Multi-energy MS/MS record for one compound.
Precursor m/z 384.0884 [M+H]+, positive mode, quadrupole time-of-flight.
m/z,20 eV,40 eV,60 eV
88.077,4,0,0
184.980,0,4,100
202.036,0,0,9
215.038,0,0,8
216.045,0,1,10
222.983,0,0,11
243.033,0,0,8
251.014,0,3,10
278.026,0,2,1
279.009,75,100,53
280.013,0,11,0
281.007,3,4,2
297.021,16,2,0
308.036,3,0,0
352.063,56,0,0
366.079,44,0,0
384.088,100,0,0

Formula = C17H19Cl2N3O3
Name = 1-(2,4-dichlorophenyl)-N-[(2S)-2-hydroxy-3-methoxypropyl]-1H,4H,5H,6H-cyclopenta[c]pyrazole-3-carboxamide
Smiles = COCC(O)CNC(=O)c1nn(-c2ccc(Cl)cc2Cl)c2c1CCC2
